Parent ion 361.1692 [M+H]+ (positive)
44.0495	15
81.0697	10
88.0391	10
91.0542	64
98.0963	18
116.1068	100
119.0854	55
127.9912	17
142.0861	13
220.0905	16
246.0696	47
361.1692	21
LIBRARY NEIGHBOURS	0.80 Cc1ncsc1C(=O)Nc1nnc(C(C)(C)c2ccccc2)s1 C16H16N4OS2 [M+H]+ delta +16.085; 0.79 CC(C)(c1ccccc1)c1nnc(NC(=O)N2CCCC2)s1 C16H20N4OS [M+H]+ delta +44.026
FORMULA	C18H24N4O2S
RDBE	9
SMILES	CC(C)(c1ccccc1)c1nnc(NC(=O)N2CCCC(CO)C2)s1
INSTRUMENT	Orbitrap ID-X, MSn scans merged into one pseudo-MS2
COLLISION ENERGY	stepped or merged NCE 20/30/40/60
